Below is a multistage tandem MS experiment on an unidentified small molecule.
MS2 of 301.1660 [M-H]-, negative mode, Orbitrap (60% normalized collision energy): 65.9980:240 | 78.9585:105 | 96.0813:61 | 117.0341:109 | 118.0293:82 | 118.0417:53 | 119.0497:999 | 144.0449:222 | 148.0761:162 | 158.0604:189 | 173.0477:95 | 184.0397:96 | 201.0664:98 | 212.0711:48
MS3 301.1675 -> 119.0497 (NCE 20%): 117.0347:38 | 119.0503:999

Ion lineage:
C16H21N4O2- -(C8H14N4O)-> C8H7O-
FORMULA: C16H22N4O2
SMILES: CC(c1cccc(O)c1)N(C)C(=O)c1cn(C(C)(C)C)nn1
